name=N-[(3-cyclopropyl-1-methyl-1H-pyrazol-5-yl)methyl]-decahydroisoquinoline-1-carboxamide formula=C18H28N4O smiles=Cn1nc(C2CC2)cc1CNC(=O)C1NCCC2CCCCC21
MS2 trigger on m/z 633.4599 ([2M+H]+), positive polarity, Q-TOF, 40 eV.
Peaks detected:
Tall (> 30 %): 317.2332
Medium (5–30 %): 135.0913, 138.1301, 285.1147
CCS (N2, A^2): 246.1
